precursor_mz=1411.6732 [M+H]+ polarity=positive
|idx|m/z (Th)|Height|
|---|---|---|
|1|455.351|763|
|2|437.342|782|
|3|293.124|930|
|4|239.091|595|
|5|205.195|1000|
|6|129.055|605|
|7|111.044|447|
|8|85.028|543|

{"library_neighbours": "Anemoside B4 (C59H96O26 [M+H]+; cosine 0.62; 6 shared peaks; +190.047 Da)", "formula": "C66H106O32", "fragments": "293.124 C12H21O8+; 129.055 C6H9O3+; 111.044 C6H7O2+; 85.028 C4H5O2+", "rdbe": "14", "class": "Lipids and lipid-like molecules > Prenol lipids > Terpene glycosides", "smiles": "CC1OC(OC2C(C)OC(OC3C(OC(=O)C45CCC(C)(C)CC4C4=CCC6C7(C)CCC(OC8OC(C(=O)O)C(O)C(O)C8OC8OC(CO)C(O)C(OC9OC(C)C(O)C(O)C9O)C8O)C(C)(CO)C7CCC6(C)C4(C)CC5)OC(CO)C(O)C3O)C(O)C2O)C(O)C(O)C1O", "instrument": "Orbitrap ID-X", "collision_energy": "20% (normalized)"}
